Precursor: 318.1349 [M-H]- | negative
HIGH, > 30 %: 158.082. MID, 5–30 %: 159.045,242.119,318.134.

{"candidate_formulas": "C17H21NO5 (+0.6 ppm), C14H22FNO6 (-2.9 ppm), C11H19F2N7S (+9.7 ppm); 36 CHNOPSFCl formulas within 10 ppm", "formula": "C17H21NO5", "fragments": "242.119 C15H16NO2-, 159.045 C10H7O2-, 158.082 C7H12NO3-", "smiles": "C(=O)(Cc1ccc2c(c1)CCO2)N1CCCC1(COC)C(=O)O", "name": "1-[2-(2,3-dihydro-1-benzofuran-5-yl)acetyl]-2-(methoxymethyl)pyrrolidine-2-carboxylic acid", "instrument": "Bruker timsTOF Pro 2", "collision_energy": "20 eV", "ccs": "179.5"}
